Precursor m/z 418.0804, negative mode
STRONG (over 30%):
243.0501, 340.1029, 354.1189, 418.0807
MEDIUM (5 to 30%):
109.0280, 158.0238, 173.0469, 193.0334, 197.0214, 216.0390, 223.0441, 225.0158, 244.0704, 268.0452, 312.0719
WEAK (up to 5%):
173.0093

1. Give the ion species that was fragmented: [M-H]-
2. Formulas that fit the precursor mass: C9H15F6N5O7 (+0.3 ppm), C15H16F3N5O4S (+0.4 ppm), C12H24Cl2FN7S2 (-4.5 ppm), C22H17ClF3NO2 (-5.5 ppm), C13H19ClF4N5O2P (-5.8 ppm); 238 CHNOPSFCl formulas within 10 ppm
3. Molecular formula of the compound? C15H16F3N5O4S
4. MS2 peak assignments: 354.1189 C15H15F3N5O2-, 340.1029 C14H13F3N5O2-, 312.0719 C12H9F3N5O2-, 268.0452 C10H5F3N5O-, 243.0501 C9H6F3N4O-, 223.0441 C9H5F2N4O-, 193.0334 C8H3F2N4-, 173.0469 C8H5N4O-
5. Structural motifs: amide; sulfone; methoxy; pyrazole; trifluoromethyl
6. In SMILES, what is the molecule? COc1ccc(-n2ncc(C(=O)NC3CS(=O)(=O)C3(C)C)c2C(F)(F)F)nn1
7. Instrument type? Bruker timsTOF Pro 2
8. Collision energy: 20/40/60 eV combined
9. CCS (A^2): 195.4
